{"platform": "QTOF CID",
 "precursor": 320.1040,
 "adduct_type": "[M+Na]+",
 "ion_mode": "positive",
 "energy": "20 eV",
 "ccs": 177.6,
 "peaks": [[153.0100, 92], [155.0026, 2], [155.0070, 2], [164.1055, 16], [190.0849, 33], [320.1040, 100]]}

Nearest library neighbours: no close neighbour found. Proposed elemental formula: C13H19N3O3S. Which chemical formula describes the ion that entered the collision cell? C13H19N3NaO3S+. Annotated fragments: 190.0849 C9H13NNaO2+; 164.1055 C8H15NNaO+; 153.0100 C4H6N2NaOS+. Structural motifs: methoxy, urea, thiazole. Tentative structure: COc1cnc(NC(=O)NC2(C3CCCCO3)CC2)s1. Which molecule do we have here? 1-(5-methoxy-1,3-thiazol-2-yl)-3-[1-(oxan-2-yl)cyclopropyl]urea.
